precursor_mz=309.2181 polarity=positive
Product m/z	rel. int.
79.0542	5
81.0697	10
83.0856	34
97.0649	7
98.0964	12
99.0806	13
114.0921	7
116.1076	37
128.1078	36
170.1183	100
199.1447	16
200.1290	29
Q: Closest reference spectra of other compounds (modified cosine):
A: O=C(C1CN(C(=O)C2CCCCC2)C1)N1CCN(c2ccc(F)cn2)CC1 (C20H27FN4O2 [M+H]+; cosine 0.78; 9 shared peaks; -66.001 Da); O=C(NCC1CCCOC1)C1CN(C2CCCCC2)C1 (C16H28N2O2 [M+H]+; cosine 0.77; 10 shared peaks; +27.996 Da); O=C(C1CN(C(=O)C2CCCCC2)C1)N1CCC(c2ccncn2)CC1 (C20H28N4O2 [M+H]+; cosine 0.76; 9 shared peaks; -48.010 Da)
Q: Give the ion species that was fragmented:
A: [M+H]+
Q: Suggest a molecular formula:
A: C17H28N2O3
Q: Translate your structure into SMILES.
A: O=C(C1CN(C(=O)C2CCCCC2)C1)N1CCC(CCO)C1
Q: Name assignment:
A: 2-[1-(1-cyclohexanecarbonylazetidine-3-carbonyl)pyrrolidin-3-yl]ethan-1-ol
Q: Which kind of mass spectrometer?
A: Bruker timsTOF Pro 2
Q: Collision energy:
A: 40 eV
Q: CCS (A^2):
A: 183.3
